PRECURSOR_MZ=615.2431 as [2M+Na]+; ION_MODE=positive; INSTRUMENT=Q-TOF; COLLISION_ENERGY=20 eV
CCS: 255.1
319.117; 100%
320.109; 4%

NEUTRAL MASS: 296.1273
FORMULA: C16H16N4O2
FRAGMENTS: 319.117 C16H16N4NaO2+
